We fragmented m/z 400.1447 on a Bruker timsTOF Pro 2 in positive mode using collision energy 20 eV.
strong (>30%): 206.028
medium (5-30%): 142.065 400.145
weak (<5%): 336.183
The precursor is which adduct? [M+H]+. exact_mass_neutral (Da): 399.1365. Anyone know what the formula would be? C19H21N5O3S. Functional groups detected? lactam, sulfonamide, benzene ring, pyridine, pyrazole. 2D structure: Cn1nccc1N1CCCC(NS(=O)(=O)Cc2cccc3cccnc23)C1=O.
